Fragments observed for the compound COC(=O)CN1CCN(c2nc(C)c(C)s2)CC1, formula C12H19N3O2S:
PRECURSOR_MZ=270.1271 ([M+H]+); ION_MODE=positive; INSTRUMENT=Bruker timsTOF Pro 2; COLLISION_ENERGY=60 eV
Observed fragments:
80.050:189[C5H6N+] 85.011:402 87.027:999 95.061:180[C5H7N2+] 113.030:186[C5H7NS+] 114.037:547[C5H8NS+] 128.040:158[C5H8N2S+] 128.053:383 129.049:306[C5H9N2S+] 141.049:749[C6H9N2S+] 153.048:298[C7H9N2S+] 155.064:724[C7H11N2S+]
CCS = 162.9
